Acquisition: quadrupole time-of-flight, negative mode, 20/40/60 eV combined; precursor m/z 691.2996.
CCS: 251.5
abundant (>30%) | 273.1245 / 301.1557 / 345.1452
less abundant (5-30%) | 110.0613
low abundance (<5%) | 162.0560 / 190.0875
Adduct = [2M-H]-
Neutral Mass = 346.1529
Formula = C18H22N2O5
Precursor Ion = C36H43N4O10-
Fragments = 345.1452 C18H21N2O5-; 301.1557 C17H21N2O3-; 273.1245 C15H17N2O3-
Smiles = CCOc1ccccc1C(=O)N1CCN(C(=O)C2(C(=O)O)CC2)CC1
